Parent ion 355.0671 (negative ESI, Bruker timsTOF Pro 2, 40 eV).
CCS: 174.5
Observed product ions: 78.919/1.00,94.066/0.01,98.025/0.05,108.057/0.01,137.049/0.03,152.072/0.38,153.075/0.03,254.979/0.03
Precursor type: [M-H]-
Chemical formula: C15H21BrN2O3
Key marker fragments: 78.919 = bromide
Functional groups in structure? amide; alcohol; pyridine; aryl bromide
Identify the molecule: 3-bromo-N-[3-ethoxy-1-(hydroxymethyl)-2,2-dimethylcyclobutyl]pyridine-4-carboxamide
Structure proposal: CCOC1CC(CO)(NC(=O)c2ccncc2Br)C1(C)C
